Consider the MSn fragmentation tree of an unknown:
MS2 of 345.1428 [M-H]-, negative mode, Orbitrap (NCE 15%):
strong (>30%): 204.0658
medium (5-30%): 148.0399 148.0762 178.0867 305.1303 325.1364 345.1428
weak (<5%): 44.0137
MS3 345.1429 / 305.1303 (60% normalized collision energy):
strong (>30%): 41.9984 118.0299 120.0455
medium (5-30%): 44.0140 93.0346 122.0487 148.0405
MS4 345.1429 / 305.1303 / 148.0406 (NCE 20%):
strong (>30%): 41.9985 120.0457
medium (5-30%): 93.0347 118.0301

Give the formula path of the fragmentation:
C16H20F3N2O3-, minus F2H2 gives C16H18FN2O3-, minus C8H12FNO gives C8H6NO2-
Q: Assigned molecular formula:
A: C16H21F3N2O3
Q: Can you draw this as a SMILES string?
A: CC(C)C(NC(=O)NC1c2ccccc2OCC1CO)C(F)(F)F
